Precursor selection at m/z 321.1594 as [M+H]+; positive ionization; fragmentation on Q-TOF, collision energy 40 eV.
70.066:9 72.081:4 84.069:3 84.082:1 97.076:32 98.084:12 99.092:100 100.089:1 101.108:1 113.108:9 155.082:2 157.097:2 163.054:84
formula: C12H24N4O4S
precursor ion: C12H25N4O4S+
fragments: 163.054 C5H11N2O2S+; 113.108 C6H13N2+; 99.092 C5H11N2+; 98.084 C5H10N2+; 97.076 C5H9N2+; 84.069 C4H8N2+; 72.081 C4H10N+; 70.066 C4H8N+
name: 2-{4-[(4-methylpiperazin-1-yl)sulfonyl]piperazin-1-yl}propanoic acid
smiles: CC(C(=O)O)N1CCN(S(=O)(=O)N2CCN(C)CC2)CC1
